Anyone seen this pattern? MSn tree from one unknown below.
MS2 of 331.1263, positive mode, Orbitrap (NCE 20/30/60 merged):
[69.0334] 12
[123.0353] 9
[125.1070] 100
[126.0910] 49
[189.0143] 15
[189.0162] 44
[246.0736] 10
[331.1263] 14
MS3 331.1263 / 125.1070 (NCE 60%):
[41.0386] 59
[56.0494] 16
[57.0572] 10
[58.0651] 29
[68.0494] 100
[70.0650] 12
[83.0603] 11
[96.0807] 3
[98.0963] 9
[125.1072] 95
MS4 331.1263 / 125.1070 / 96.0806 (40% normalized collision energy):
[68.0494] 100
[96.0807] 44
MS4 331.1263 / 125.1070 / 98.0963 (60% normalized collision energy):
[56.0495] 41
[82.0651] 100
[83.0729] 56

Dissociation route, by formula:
C15H18F3N2O3+, minus C8H5F3O3 gives C7H13N2+, minus CH3N gives C6H10N+
C15H18F3N2O3+, minus C8H5F3O3 gives C7H13N2+, minus CHN gives C6H12N+
Adduct: [M+H]+
Formula: C15H17F3N2O3
Smiles: N(C(=O)c1ccc(OC(F)(F)F)cc1)C(C)CN1CCCC1=O
